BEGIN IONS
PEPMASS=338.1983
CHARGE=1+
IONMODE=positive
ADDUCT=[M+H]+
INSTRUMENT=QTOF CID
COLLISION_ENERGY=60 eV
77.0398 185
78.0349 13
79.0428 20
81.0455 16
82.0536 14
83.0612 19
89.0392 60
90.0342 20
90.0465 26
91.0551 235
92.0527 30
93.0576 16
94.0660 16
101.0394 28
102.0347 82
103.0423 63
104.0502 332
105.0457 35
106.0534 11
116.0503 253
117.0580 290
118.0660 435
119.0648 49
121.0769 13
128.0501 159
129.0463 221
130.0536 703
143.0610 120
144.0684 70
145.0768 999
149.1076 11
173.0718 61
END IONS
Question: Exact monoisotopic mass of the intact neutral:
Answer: 337.1903
Question: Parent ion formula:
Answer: C19H24N5O+
Question: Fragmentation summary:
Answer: 145.0768 C9H9N2+; 130.0536 C8H6N2+; 129.0463 C8H5N2+; 118.0660 C8H8N+; 117.0580 C8H7N+; 116.0503 C8H6N+; 104.0502 C7H6N+; 77.0398 C6H5+
Question: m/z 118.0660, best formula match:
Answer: C8H8N+
Question: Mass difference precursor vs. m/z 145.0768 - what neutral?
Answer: C10H15N3O
Question: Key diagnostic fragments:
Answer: 77.0398 = phenyl
Question: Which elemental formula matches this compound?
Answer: C19H23N5O
Question: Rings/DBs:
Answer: 11
Question: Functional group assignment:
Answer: amide; aniline nitrogen; nitrile; benzene ring; piperidine; imidazole
Question: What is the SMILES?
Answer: N1(C(=O)c2cc(C#N)cc(N(C)C)c2)CCC(Cc2ncc[nH]2)CC1
